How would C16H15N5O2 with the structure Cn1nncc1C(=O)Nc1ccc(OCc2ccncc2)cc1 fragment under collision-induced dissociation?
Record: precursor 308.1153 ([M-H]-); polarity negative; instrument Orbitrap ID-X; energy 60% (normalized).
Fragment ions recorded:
118.030 100
134.025 99
131.038 28
145.041 20
54.035 19
106.030 13
41.998 13
144.046 12
